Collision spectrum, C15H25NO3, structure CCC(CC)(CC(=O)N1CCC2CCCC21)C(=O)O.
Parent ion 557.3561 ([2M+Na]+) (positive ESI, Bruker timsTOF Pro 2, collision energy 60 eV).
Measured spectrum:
strong (>30%): 134.0955 [C9H12N+] 179.0686 [C8H12NaO3+]
medium (5-30%): 156.1015 [C8H14NO2+] 196.0527 250.1823 [C15H24NO2+] 290.1689
Collision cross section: 290.6
